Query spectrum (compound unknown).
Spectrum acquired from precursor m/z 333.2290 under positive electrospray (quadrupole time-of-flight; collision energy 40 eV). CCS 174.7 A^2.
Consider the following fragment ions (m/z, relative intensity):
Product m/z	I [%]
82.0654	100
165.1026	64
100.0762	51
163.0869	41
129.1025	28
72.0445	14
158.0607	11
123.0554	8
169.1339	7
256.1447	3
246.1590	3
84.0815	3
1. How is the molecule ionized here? [M+H]+
2. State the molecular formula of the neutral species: C18H28N4O2
3. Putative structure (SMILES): CN(C)C(=O)CCN1CCC(Oc2cccnc2N2CCCC2)C1
